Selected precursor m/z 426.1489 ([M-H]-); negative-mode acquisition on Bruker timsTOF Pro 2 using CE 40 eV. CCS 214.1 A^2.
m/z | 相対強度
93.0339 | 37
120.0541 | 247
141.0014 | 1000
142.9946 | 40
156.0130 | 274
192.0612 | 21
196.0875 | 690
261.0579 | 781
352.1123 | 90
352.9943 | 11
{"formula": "C22H25N3O4S", "smiles": "CCOC(=O)C(NS(=O)(=O)c1ccccc1)c1c(C)nn(Cc2ccccc2)c1C"}
